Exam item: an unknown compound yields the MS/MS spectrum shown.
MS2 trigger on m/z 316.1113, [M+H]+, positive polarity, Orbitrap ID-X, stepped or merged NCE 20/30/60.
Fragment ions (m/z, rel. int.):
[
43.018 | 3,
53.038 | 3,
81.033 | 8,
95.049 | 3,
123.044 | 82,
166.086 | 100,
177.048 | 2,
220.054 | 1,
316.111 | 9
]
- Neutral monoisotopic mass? 315.1041
- Any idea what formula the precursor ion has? C16H18N3O2S+
- Fragment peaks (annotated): 166.086 C9H12NO2+; 123.044 C7H7O2+; 81.033 C5H5O+; 43.018 C2H3O+
- Which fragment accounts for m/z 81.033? C5H5O+
- Which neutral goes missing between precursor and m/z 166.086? C7H6N2S
- what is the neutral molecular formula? C16H17N3O2S
- Hydrogen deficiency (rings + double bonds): 10
- Substructures: amide; furan; thiophene; pyrazole
- Output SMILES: Cc1cc(C(=O)NCCn2ccc(-c3cccs3)n2)c(C)o1
